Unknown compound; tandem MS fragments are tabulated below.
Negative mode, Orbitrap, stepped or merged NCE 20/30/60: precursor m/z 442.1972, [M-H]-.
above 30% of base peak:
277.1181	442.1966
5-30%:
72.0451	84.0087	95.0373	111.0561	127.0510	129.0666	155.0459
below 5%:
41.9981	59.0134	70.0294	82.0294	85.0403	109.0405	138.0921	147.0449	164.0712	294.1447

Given [M-H]-, one obtains M = 442.1972 + 1.0073 = 443.2045 Da.
Note: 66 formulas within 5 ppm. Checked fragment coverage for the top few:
C17H30N7O5P -0.3 ppm, 100%
C18H30ClN7O4 -0.7 ppm, 100%
C16H26FN9O5 +0.9 ppm, 100%
C23H29N3O6 -2.6 ppm, 100%
Rather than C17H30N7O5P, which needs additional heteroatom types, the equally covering C23H29N3O6 is selected (-2.6 ppm, RDBE 11).
Candidate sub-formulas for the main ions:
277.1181 C14H17N2O4-, loss of C9H11NO2
155.0459 C6H7N2O3-, loss of C17H21NO3
129.0666 C5H9N2O2-, loss of C18H19NO4
111.0561 C5H7N2O-, loss of C18H21NO5
84.0087 C3H2NO2-, loss of C20H26N2O4
Parts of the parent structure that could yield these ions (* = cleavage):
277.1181 *N1CC(O)CC1C(=O)NC(CC(=O)O)c1ccccc1
155.0459 *NC(=O)C1CC(O)CN1C(*)=O
129.0666 *NC(=O)C1CC(O)CN1*
84.0087 *NC(*)CC(=O)O
Hit: VHL Ligand 8, C23H29N3O6, Cc1cc(C(C(=O)N2CC(O)CC2C(=O)NC(CC(=O)O)c2ccccc2)C(C)C)on1
